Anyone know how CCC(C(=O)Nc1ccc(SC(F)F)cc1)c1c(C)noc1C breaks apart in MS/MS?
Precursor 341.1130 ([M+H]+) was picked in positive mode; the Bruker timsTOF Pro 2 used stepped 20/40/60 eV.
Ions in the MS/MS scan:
341.114 (100, C16H19F2N2O2S+), 156.028 (97, C7H7FNS+), 321.107 (65, C16H18FN2O2S+), 138.092 (62), 136.022 (43, C7H6NS+), 124.022 (40, C6H6NS+), 174.019 (25, C7H6F2NS+), 96.081 (20, C6H10N+), 301.101 (16, C16H17N2O2S+), 79.055 (9), 98.097 (7, C6H12N+), 81.071 (6)
CCS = 179.8
